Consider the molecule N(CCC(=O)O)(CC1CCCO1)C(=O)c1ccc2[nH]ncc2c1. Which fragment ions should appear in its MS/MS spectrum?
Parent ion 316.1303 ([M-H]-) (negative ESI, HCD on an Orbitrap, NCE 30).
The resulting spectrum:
117.0456 6 C7H5N2-
160.0514 11 C8H6N3O-
244.1091 100 C13H14N3O2-
